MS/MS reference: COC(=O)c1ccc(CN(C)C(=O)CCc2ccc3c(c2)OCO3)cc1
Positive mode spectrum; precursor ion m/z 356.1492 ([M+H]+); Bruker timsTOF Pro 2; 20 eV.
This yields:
strong, over 30% at m/z 135.0446 [C8H7O2+],149.0602 [C9H9O2+],180.1025 [C10H14NO2+],324.1233 [C19H18NO4+],356.1500 [C20H22NO5+].
medium, 5 to 30% at m/z 148.0762 [C9H10NO+],177.0551 [C10H9O3+],282.1127 [C17H16NO3+].
weak, up to 5% at m/z 193.0044,293.0817 [C18H13O4+].
